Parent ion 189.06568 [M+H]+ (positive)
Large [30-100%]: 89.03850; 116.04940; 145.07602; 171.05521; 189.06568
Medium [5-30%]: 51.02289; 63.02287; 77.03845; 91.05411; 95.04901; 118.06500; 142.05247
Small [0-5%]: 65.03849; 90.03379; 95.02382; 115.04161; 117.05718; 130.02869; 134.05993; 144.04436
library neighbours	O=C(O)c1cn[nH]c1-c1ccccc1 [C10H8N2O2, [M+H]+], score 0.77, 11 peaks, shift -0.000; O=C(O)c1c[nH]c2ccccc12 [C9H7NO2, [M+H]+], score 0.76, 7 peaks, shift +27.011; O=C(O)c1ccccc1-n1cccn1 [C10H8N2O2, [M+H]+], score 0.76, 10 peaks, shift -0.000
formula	C10H8N2O2
fragments	171.05521 C10H7N2O+, 145.07602 C9H9N2+, 142.05247 C9H6N2+, 95.02382 C4H3N2O+, 77.03845 C6H5+
diagnostic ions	77.03845 = phenyl
smiles	n1(-c2ccccc2)nccc1C(=O)O
instrument	Orbitrap ID-X, MSn scans merged into one pseudo-MS2
collision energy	merged NCE 20/30/40/45/60
